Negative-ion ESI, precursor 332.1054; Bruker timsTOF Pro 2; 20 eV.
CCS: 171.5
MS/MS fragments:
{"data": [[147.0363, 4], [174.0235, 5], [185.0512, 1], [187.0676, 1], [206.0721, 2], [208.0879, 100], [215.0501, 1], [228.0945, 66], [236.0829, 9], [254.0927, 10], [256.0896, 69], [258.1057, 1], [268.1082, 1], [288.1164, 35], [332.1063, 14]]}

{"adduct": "[M-H]-", "formula": "C16H16FN3O4", "smiles": "COCC1(C(=O)O)CCCN1C(=O)c1cc(F)cc2nccnc12", "name": "1-(7-fluoroquinoxaline-5-carbonyl)-2-(methoxymethyl)pyrrolidine-2-carboxylic acid"}
